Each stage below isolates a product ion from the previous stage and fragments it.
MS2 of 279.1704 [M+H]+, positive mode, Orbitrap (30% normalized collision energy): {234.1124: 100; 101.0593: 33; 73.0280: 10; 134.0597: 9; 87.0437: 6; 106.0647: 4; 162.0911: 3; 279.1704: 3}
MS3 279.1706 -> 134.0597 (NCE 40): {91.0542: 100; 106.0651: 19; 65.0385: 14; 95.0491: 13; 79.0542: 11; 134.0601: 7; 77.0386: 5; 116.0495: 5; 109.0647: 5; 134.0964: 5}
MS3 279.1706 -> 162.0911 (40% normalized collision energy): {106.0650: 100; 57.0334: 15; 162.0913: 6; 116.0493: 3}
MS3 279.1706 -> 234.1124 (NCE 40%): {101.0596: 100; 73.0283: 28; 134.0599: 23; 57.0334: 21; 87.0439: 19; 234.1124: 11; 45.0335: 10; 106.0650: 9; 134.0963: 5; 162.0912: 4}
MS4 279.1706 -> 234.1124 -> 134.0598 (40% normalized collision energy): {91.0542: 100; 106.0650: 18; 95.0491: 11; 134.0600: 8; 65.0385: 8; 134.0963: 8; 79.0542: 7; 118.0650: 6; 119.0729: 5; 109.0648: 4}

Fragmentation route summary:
C15H23N2O3+ -(C7H15NO2)-> C8H8NO+
C15H23N2O3+ -(C5H11NO2)-> C10H12NO+
C15H23N2O3+ -(C2H7N)-> C13H16NO3+ -(C5H8O2)-> C8H8NO+
{"formula": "C15H22N2O3", "smiles": "CCNCc1ccccc1NC(=O)C1OCCOC1C"}
